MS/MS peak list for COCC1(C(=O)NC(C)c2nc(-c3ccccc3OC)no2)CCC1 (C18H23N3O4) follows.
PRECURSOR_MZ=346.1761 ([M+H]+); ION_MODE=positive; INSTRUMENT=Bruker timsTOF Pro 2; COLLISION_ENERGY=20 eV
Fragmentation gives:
- 170.118;100
- 127.076;37
- 99.081;34
- 198.113;20
- 346.177;8
- 203.082;6
- 134.061;2
CCS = 179.5
